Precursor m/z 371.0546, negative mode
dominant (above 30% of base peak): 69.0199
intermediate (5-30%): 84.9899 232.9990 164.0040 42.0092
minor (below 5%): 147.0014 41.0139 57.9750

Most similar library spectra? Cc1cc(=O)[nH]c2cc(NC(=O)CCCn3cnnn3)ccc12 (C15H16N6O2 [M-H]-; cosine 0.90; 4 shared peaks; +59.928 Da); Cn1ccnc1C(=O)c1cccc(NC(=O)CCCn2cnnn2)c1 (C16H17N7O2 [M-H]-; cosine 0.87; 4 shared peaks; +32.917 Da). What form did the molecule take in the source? [M-H]-. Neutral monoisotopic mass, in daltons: 372.0616. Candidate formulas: C13H11F3N6O2S (+0.7 ppm), C10H18ClF4N2O4P (-2.7 ppm), C12H10F2N6O6 (-3.0 ppm), C16H16ClF2N2O2P (+3.4 ppm); 89 CHNOPSFCl formulas within 5 ppm. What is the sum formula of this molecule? C13H11F3N6O2S. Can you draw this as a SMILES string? O=C(CCCn1cnnn1)Nc1nc2ccc(OC(F)(F)F)cc2s1. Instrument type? Orbitrap ID-X. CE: NCE 60.
